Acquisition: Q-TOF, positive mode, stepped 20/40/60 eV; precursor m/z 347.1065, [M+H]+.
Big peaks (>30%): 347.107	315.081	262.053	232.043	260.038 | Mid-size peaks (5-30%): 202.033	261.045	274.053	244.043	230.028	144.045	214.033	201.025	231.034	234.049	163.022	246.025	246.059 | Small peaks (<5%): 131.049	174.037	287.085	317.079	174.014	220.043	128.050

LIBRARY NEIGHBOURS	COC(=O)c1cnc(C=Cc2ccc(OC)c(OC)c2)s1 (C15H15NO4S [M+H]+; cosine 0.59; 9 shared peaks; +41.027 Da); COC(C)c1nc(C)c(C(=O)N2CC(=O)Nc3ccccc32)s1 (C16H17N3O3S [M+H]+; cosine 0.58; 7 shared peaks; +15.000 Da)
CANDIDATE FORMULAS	C17H18N2O4S (+1.4 ppm), C10H12F6N6O (+4.5 ppm), C15H15FN6OS (-5.7 ppm), C14H14N6O5 (-9.7 ppm); 94 CHNOPSFCl formulas within 10 ppm
FORMULA	C17H18N2O4S
SMILES	CCNC(=O)COc1ccc(C=Cc2ncc(C(=O)OC)s2)cc1
